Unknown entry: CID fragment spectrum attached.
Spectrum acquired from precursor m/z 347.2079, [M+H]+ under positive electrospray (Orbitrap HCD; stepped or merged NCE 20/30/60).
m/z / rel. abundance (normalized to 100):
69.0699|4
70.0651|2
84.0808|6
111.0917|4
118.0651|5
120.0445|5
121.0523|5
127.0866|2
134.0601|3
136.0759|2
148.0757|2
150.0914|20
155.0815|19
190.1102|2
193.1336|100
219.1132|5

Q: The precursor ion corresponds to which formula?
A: C18H27N4O3+
Q: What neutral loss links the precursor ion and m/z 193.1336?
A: C7H10N2O2
Q: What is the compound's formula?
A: C18H26N4O3
Q: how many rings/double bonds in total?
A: 8
Q: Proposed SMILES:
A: COc1ccccc1N1CCN(C(=O)NC2CCCCNC2=O)CC1
